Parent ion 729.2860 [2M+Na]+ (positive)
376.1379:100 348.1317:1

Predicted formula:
C18H19N5O3
What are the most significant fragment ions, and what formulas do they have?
376.1379 C18H19N5NaO3+
MS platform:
Bruker timsTOF Pro 2
Energy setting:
20 eV
CCS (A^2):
246.3
